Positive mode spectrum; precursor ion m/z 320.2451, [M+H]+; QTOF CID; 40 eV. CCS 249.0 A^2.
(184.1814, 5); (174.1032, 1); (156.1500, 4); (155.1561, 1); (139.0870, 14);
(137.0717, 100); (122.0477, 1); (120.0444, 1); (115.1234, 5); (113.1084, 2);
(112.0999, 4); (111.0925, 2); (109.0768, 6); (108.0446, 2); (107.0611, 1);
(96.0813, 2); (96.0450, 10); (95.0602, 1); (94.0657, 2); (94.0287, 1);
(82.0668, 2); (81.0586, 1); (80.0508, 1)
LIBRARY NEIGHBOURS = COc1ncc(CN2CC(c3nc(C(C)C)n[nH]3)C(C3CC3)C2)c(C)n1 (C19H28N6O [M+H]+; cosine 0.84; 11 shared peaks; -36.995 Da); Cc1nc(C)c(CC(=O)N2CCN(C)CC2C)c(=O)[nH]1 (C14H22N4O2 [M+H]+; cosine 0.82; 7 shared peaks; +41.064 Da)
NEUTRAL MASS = 319.2372
FORMULA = C17H29N5O
PRECURSOR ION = C17H30N5O+
FRAGMENTS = 184.1814 C10H22N3+, 156.1500 C8H18N3+, 139.0870 C7H11N2O+, 137.0717 C7H9N2O+, 115.1234 C6H15N2+, 112.0999 C6H12N2+, 109.0768 C6H9N2+
RDBE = 6
SMILES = CCN1CCN(C2CCN(Cc3cnc(OC)nc3C)C2)CC1
